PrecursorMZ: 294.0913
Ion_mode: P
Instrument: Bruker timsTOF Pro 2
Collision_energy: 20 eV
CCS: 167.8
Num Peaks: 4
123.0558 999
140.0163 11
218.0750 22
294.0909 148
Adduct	[M+H]+
Formula	C13H15N3O3S
Smiles	COC(=O)c1sc(NC(=O)c2cc(C)n(C)n2)cc1C
